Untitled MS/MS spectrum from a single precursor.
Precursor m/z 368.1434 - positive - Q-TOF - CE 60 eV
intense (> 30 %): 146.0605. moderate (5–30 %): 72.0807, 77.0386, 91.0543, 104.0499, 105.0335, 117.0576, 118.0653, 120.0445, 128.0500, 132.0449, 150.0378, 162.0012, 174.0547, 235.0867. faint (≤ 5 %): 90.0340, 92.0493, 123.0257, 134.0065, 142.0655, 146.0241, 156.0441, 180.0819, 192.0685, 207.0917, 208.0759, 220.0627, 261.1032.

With [M+H]+ as the ion type, we get M = 368.1434 - 1.0073 = 367.1361.
86 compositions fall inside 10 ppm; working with C20H21N3O2S (+1.8 ppm; RDBE 12).
Reading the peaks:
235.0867 C15H11N2O+, loss of C5H11NOS
162.0012 C8H4NOS+, loss of C12H18N2O
91.0543 C7H7+, loss of C13H15N3O2S
77.0386 C6H5+, loss of C14H17N3O2S; phenyl
72.0807 C4H10N+, loss of C16H12N2O2S
Parts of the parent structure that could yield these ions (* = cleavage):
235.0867 *c1nc2ccccc2c(=O)n1-c1ccc(C)cc1
91.0543 *c1ccc(C)cc1
77.0386 *c1ccc(*)cc1
Pretty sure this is Cc1ccc(-n2c(SC(C)C(=O)N(C)C)nc3ccccc3c2=O)cc1 - formula checks out as C20H21N3O2S.
